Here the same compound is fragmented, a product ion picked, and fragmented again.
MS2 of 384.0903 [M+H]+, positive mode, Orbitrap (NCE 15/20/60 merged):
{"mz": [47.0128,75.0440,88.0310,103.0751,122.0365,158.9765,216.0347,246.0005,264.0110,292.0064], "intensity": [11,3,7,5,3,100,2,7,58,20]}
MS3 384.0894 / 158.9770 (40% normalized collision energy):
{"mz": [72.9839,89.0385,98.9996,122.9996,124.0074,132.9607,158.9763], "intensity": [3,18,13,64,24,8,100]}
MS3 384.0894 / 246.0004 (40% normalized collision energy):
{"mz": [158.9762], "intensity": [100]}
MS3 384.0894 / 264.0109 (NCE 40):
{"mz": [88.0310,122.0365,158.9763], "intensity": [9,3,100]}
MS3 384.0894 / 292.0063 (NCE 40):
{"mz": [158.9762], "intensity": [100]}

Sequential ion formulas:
C15H25Cl2NO4P+, minus C8H20NO4P gives C7H5Cl2+
C15H25Cl2NO4P+, minus C5H14O4 gives C10H11Cl2NP+
C15H25Cl2NO4P+, minus C5H12O3 gives C10H13Cl2NOP+
C15H25Cl2NO4P+, minus C4H12O2 gives C11H13Cl2NO2P+
{"formula": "C15H24Cl2NO4P", "class": "Halobenzenes", "smiles": "CCOC(OCC)P(=O)(O)CCCNCc1ccc(Cl)c(Cl)c1"}
